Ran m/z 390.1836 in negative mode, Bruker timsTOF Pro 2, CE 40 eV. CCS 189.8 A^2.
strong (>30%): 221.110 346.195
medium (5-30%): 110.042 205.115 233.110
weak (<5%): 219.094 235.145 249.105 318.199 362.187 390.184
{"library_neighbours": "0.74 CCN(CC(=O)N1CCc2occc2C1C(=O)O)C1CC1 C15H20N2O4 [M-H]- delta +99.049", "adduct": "[M-H]-", "formula": "C20H26FN3O4", "fragments": "346.195 C19H25FN3O2-; 318.199 C18H25FN3O-; 233.110 C13H14FN2O-; 221.110 C12H14FN2O-; 205.115 C12H14FN2-; 110.042 C6H5FN-", "neutral_losses": "CO2 (carbon dioxide) to 346.195", "smiles": "O=C(O)CN1CCCCC(N2CCC(C(=O)Nc3ccc(F)cc3)CC2)C1=O"}
